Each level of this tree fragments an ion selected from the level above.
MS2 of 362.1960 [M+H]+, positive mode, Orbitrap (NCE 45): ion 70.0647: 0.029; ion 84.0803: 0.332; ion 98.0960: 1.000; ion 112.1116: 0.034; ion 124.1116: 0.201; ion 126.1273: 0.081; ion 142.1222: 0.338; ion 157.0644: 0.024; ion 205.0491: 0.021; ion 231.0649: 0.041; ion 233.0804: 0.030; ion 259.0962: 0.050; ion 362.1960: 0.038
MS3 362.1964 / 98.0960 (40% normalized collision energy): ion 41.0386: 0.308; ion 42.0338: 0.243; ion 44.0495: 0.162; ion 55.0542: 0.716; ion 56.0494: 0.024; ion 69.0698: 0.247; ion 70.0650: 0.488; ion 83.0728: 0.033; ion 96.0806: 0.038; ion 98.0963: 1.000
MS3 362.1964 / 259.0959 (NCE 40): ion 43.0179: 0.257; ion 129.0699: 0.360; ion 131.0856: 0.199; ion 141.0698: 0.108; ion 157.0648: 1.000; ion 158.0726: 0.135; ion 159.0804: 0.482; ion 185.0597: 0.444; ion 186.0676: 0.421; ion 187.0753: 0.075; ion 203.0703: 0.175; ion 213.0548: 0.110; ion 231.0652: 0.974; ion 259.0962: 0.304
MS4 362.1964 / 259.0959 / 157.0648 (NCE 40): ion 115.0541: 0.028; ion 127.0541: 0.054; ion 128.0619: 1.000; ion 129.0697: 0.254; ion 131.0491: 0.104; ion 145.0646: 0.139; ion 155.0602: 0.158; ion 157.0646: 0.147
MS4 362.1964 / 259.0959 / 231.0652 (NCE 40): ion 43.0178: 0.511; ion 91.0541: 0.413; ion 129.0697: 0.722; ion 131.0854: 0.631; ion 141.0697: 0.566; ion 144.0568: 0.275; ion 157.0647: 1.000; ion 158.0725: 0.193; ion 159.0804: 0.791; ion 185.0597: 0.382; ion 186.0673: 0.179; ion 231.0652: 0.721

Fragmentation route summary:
C20H28NO5+, minus C14H16O5 gives C6H12N+
C20H28NO5+, minus C5H13NO gives C15H15O4+, minus C4H6O3 gives C11H9O+
C20H28NO5+, minus C5H13NO gives C15H15O4+, minus C2H4 gives C13H11O4+
1. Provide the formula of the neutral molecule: C20H27NO5
2. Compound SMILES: CCOC(=O)c1oc2cccc(OCC(O)CN3CCCCC3)c2c1C
